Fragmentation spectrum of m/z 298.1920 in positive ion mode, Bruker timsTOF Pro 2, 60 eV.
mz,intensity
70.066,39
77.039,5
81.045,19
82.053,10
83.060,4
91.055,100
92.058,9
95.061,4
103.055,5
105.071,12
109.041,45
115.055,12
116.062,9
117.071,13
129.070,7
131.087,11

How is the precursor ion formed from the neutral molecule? [M+H]+
What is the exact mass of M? 297.1841
What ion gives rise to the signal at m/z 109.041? C5H5N2O+
Single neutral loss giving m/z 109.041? C13H19N
What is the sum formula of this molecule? C18H23N3O
Unsaturation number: 9
Functional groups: amide; benzene ring; pyrrolidine; pyrazole
Record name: 1-methyl-5-[2-(1-phenylpropyl)pyrrolidine-1-carbonyl]-1H-pyrazole
Enter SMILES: CCC(c1ccccc1)C1CCCN1C(=O)c1ccnn1C
